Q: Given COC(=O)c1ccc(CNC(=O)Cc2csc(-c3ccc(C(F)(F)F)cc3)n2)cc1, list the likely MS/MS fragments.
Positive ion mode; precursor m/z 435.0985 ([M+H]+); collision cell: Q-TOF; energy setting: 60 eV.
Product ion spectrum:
strong (>30%): 121.0651 [C8H9O+] 149.0600 [C9H9O2+]
medium (5-30%): 70.9952 91.0544 [C7H7+] 118.0416 [C8H6O+] 242.0248
weak (<5%): 77.0388 [C6H5+] 78.0461 [C6H6+] 90.0467 [C7H6+] 172.0373
Ion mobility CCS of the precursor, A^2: 208.7
